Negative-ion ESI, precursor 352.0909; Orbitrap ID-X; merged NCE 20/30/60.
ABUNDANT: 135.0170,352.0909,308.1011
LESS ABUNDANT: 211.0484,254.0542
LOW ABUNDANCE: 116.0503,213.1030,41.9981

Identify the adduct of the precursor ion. [M-H]-
What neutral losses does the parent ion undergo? CO2 (carbon dioxide) to 308.1011
What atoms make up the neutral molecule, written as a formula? C16H14F3N3O3
Predicted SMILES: O=C(O)C1CCN(C(=O)c2cccc(-n3ccc(C(F)(F)F)n3)c2)C1
